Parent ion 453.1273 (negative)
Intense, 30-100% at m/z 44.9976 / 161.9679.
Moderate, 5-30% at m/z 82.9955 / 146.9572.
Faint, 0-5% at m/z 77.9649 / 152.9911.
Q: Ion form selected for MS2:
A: [M+HCOO]-
Q: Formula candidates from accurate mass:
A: C17H23ClF6O2 (0.0 ppm), C18H24N4O3S2 (+0.3 ppm), C13H27F2N2O6PS (-1.1 ppm), C17H26ClFN2O4S (+1.3 ppm), C10H21Cl2F3N10 (+2.7 ppm); 97 CHNOPSFCl formulas within 5 ppm
Q: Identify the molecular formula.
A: C18H24N4O3S2
Q: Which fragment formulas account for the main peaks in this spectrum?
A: 82.9955 C4H3S-; 77.9649 NO2S-
Q: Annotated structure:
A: CN(C)c1ccc(CNC(=O)C2CCN(S(=O)(=O)c3cccs3)CC2)cn1
Q: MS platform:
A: Orbitrap ID-X
Q: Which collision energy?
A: 60% (normalized)
